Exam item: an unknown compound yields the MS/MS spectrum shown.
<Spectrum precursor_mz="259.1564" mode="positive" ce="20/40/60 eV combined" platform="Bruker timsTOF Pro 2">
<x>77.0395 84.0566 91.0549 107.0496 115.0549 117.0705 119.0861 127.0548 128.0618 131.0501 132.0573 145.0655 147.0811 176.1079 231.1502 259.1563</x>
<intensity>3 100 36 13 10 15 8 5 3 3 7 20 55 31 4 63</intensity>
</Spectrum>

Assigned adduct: [M+H]+. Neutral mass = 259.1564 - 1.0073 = 258.1491 Da.
Of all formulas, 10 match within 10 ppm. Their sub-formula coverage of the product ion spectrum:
C11H19FN4O2 -0.3 ppm, 20%
C12H23N2O2P -2.3 ppm, 20%
C14H18N4O +4.1 ppm, 66%
C14H18N4O is favoured by the fragmentation data (+4.1 ppm; RDBE 8).
Product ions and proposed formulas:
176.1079 C11H14NO+, loss of C3H5N3
147.0811 C10H11O+, loss of C4H8N4
145.0655 C10H9O+, loss of C4H10N4
91.0549 C7H7+, loss of C7H12N4O; benzyl/tropylium
84.0566 C3H6N3+, loss of C11H13NO
Compound: [(3,4-dihydro-2H-1-benzopyran-4-yl)methyl][(1-methyl-1H-1,2,3-triazol-5-yl)methyl]amine. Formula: C14H18N4O. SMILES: Cn1nncc1CNCC1CCOc2ccccc21.
